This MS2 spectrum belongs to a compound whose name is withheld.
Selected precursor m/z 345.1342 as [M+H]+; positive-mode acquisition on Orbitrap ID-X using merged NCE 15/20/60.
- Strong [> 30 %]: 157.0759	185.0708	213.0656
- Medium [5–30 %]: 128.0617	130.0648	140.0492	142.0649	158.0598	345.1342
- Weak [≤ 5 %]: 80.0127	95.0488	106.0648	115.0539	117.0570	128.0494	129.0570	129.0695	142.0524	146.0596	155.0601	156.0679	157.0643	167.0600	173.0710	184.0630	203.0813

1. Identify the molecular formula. C20H16N4O2
2. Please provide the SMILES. Cc1cccc(-c2noc(Cn3nc(-c4ccccc4)ccc3=O)n2)c1
